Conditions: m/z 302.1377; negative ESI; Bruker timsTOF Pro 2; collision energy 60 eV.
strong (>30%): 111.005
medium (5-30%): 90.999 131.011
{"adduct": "[M-H]-", "formula": "C15H20F3NO2", "fragments": "131.011 C6H2F3-, 111.005 C6HF2-, 90.999 C6F-", "groups": "amide, alcohol, benzene ring, aryl fluoride", "smiles": "CC(C)CC(CCO)CNC(=O)c1cc(F)c(F)c(F)c1"}
